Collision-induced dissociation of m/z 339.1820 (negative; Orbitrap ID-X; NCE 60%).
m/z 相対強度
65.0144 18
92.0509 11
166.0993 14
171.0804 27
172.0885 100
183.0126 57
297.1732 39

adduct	[M-H]-
formula	C19H24N4O2
name	1-acetamido-N-(5-methyl-1-phenyl-1H-pyrazol-3-yl)cyclohexane-1-carboxamide
smiles	CC(=O)NC1(C(=O)Nc2cc(C)n(-c3ccccc3)n2)CCCCC1
